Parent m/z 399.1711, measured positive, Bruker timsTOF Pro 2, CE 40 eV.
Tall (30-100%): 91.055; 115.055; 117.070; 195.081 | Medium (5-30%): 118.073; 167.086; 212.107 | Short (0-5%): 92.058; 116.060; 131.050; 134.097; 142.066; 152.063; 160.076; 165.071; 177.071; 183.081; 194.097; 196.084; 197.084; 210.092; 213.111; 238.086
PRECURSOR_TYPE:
[M+H]+
What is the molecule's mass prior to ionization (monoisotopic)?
398.1630
Elemental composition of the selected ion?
C25H23N2O3+
Interpreted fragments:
212.107 C14H14NO+; 195.081 C14H11O+; 117.070 C9H9+; 115.055 C9H7+; 91.055 C7H7+
Deduce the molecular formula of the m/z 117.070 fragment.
C9H9+
Precursor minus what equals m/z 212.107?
C11H9NO2
Which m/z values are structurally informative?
91.055 = benzyl/tropylium
Formula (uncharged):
C25H22N2O3
Q: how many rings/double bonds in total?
16
Present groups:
amide; benzene ring
Putative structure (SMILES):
O=C(NCC1Cc2ccccc21)C(=O)Nc1cccc(-c2ccc3c(c2)CCO3)c1
Name:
N-({bicyclo[4.2.0]octa-1,3,5-trien-7-yl}methyl)-N'-[3-(2,3-dihydro-1-benzofuran-5-yl)phenyl]ethanediamide
